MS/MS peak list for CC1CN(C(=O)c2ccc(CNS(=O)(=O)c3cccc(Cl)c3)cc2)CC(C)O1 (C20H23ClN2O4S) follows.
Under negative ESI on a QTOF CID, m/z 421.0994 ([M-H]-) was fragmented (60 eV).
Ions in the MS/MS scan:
#Peak m/z	INTENSITY	ion
63.963	3	O2S-
64.970	5	HO2S-
89.027	2	C6H3N-
102.036	3	C7H4N-
111.000	98	C6H4Cl-
121.029	8
125.003	3
126.995	23
157.959	4	C6H3ClOS-
174.963	83	C6H4ClO2S-
218.119	100	C13H16NO2-
279.013	2
Ion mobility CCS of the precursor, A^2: 204.4
